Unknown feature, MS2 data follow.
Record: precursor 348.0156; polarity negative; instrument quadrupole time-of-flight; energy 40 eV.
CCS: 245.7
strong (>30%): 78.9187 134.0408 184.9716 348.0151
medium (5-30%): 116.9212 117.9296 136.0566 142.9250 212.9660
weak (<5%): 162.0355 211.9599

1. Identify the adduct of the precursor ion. [M-H]-
2. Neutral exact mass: 349.0226
3. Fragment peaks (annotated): 184.9716 C6H6BrN2-; 134.0408 C8H5FN-; 78.9187 Br-
4. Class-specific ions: 78.9187 = bromide
5. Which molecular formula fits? C15H13BrFN3O
6. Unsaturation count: 10
7. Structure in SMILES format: O=C(c1[nH]nc(C2CC2)c1Br)N1CCc2ccc(F)cc21
